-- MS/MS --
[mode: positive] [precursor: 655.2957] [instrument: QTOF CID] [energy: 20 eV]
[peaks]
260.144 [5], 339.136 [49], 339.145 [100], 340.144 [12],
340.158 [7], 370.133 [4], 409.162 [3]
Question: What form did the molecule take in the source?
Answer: [2M+Na]+
Question: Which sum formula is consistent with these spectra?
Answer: C16H20N4O3
Question: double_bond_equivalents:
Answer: 9
